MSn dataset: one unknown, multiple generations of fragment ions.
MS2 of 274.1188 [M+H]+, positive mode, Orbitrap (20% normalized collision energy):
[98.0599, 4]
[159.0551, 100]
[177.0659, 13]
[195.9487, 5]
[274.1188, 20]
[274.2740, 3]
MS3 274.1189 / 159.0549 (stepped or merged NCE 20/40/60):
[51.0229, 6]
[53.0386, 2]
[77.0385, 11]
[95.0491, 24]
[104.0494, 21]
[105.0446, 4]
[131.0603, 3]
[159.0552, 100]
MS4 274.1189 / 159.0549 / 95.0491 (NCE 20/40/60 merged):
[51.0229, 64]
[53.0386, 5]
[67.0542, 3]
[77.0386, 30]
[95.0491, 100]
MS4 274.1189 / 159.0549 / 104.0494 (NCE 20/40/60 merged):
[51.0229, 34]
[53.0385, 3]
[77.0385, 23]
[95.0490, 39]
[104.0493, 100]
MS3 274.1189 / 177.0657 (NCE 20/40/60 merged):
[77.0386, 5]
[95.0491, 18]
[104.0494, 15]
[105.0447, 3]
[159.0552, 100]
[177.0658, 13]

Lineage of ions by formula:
C14H16N3O3+, minus C5H9NO2 gives C9H7N2O+, minus C2HNO gives C7H6N+
Formula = C14H15N3O3
Smiles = Cn1nc(C(=O)N2CCC(C(=O)O)C2)c2ccccc21
